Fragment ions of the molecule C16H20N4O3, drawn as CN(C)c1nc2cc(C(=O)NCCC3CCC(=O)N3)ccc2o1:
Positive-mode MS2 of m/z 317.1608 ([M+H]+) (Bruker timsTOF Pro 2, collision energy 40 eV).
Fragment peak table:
(132.045 3) [C8H6NO+]|(133.077 19) [C8H9N2+]|(161.071 99) [C9H9N2O+]
(189.066 100) [C10H9N2O2+]
Ion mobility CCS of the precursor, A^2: 170.6
